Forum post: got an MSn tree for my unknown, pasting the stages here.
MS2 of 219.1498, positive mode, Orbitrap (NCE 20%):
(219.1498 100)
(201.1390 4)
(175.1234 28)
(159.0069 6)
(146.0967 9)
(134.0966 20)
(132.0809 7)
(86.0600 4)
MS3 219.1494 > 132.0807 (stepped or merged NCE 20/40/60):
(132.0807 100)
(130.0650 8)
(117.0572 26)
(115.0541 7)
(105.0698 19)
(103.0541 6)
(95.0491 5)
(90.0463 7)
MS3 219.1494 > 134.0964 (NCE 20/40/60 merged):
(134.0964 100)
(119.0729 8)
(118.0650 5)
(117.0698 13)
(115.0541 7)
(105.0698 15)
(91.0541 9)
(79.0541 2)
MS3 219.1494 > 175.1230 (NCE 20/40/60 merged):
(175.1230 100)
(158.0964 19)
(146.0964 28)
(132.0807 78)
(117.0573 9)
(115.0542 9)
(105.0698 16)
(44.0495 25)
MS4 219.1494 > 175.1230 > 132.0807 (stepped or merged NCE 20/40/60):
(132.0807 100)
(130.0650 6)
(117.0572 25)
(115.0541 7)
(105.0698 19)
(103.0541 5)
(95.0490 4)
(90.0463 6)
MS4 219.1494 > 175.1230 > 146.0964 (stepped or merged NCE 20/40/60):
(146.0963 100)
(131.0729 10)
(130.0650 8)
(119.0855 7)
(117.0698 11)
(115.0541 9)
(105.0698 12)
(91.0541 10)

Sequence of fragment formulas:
C13H19N2O+ -(C4H9NO)-> C9H10N+
C13H19N2O+ -(C4H7NO)-> C9H12N+
C13H19N2O+ -(C2H4O)-> C11H15N2+ -(C2H5N)-> C9H10N+
C13H19N2O+ -(C2H4O)-> C11H15N2+ -(CH3N)-> C10H12N+
adduct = [M+H]+
formula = C13H18N2O
smiles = C1(O)CNCC1N1CCc2ccccc2C1
